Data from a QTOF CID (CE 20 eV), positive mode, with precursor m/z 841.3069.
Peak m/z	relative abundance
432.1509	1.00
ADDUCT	[2M+Na]+
FORMULA	C23H21F2N3O2
PRECURSOR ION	C46H42F4N6NaO4+
